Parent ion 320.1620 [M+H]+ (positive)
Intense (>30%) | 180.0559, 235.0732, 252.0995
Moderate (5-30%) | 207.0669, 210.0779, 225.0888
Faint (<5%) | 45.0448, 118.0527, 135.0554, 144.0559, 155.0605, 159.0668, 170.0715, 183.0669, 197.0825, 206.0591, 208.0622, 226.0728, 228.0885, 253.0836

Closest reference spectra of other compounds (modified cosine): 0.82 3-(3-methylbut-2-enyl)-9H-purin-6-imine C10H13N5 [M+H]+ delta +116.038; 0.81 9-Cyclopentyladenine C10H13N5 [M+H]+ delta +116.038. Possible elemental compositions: C17H17N7 (+0.6 ppm), C11H24F3N3O2S (+1.9 ppm), C10H23F2N3O6 (-2.4 ppm), C14H18FN7O (-3.0 ppm); 15 CHNOPSFCl formulas within 5 ppm. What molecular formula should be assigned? C17H17N7. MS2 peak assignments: 252.0995 C12H10N7+; 235.0732 C12H7N6+; 183.0669 C10H7N4+. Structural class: Organoheterocyclic compounds > Pyridines and derivatives > Pyrazolylpyridines. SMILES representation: Nc1ncnc2c1c(-c1cnc3[nH]ccc3c1)nn2C1CCCC1. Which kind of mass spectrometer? Orbitrap ID-X. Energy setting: 60% (normalized).
